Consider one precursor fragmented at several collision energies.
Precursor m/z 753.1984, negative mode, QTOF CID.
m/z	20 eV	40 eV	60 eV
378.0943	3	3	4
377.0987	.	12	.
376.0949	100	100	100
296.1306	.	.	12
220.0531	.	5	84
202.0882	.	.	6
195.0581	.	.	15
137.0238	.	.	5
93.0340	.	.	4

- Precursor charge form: [2M-H]-
- Annotate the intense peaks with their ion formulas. 376.0949 C19H19ClNO5-, 296.1306 C18H18NO3-, 220.0531 C12H11ClNO-, 195.0581 C11H12ClO-
- State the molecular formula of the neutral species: C19H20ClNO5
- Which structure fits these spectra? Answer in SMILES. C(=O)(NCc1cc(C(=O)O)c(C)o1)C1(c2ccccc2Cl)CCOCC1
- Common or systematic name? 5-({[4-(2-chlorophenyl)oxan-4-yl]formamido}methyl)-2-methylfuran-3-carboxylic acid
